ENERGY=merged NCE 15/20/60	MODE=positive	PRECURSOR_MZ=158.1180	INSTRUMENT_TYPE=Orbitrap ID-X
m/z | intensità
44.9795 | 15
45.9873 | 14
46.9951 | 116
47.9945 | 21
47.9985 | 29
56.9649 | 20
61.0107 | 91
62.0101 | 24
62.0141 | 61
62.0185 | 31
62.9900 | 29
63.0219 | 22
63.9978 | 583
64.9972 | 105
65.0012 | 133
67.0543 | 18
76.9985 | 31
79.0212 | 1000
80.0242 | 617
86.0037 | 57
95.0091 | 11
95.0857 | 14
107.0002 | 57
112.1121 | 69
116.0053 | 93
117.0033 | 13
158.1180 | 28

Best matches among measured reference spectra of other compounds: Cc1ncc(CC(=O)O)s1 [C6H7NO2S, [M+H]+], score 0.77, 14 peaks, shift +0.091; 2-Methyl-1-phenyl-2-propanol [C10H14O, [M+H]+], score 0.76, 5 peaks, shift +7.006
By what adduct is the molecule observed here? [M+H]+
Monoisotopic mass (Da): 157.1103
Chemical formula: C8H15NO2
Which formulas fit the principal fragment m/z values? 112.1121 C7H14N+
State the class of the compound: Organic acids and derivatives / Carboxylic acids and derivatives
What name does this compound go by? 1-amino-4-methylcyclohexane-1-carboxylic acid
Predicted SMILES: CC1CCC(N)(C(=O)O)CC1
